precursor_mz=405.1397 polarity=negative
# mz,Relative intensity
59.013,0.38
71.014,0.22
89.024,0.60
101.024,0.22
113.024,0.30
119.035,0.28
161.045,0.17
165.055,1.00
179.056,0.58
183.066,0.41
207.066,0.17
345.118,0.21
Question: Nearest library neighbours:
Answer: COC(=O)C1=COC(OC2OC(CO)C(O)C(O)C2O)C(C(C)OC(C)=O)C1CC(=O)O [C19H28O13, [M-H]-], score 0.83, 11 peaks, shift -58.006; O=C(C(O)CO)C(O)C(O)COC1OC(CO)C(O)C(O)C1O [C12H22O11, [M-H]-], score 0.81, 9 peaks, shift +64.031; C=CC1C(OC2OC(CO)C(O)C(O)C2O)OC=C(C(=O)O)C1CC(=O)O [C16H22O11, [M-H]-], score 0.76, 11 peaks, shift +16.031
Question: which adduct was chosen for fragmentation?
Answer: [M-H]-
Question: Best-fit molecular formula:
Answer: C17H26O11
Question: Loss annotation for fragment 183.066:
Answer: C8H14O7
Question: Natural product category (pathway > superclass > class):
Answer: Terpenoids / Monoterpenoids / Iridoids monoterpenoids
Question: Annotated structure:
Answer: C12(O)C=COC(OC3OC(CO)C(O)C(O)C3O)C1C(C)(OC(C)=O)CC2O
Question: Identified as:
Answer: 8-O-Acetylharpagide
Question: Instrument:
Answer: Orbitrap ID-X
Question: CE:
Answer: NCE 20
